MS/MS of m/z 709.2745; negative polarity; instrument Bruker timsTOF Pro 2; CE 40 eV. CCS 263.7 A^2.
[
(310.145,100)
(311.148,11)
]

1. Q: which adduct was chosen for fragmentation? [2M-H]-
2. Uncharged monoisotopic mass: 355.1420
3. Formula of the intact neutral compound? C20H21NO5
4. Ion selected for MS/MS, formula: C40H41N2O10-
5. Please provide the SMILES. O=C(O)C(NC(=O)c1cccc(C2CCOC2)c1)c1cccc(OC)c1
